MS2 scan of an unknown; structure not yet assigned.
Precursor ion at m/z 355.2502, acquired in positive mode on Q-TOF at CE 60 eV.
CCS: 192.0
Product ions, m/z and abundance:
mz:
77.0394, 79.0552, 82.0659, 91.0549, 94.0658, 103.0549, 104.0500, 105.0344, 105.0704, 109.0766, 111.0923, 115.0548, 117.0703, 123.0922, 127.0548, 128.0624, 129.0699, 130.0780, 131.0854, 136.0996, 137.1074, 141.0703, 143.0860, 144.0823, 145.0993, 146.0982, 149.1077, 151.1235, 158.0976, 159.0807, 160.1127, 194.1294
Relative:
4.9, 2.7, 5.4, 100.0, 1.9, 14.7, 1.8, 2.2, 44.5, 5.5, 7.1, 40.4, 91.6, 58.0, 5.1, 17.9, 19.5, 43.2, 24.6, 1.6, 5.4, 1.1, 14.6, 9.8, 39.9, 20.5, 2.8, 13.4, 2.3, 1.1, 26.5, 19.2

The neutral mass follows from [M+H]+ as 355.2502 - 1.0073 = 354.2429 Da.
Formula: C21H30N4O, +2.7 ppm, RDBE 9 (one of 21 candidates at 10 ppm).
Key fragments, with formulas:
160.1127 C11H14N+, loss of C10H17N3O
130.0780 C10H10+, loss of C11H21N4O
123.0922 C7H11N2+, loss of C14H20N2O
117.0703 C9H9+, loss of C12H22N4O
115.0548 C9H7+, loss of C12H24N4O
105.0704 C8H9+, loss of C13H22N4O
91.0549 C7H7+, loss of C14H24N4O; benzyl/tropylium
Interpreted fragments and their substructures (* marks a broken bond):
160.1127 *N1CCC(c2ccccc2)C1C
130.0780 *CC(c1ccccc1)C(*)C
123.0922 *Cc1c(C)nn(C)c1C
105.0704 *CC(*)c1ccccc1
The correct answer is 2-methyl-3-phenyl-N-[3-(1,3,5-trimethyl-1H-pyrazol-4-yl)propyl]pyrrolidine-1-carboxamide, C21H30N4O, SMILES Cc1nn(C)c(C)c1CCCNC(=O)N1CCC(c2ccccc2)C1C.
A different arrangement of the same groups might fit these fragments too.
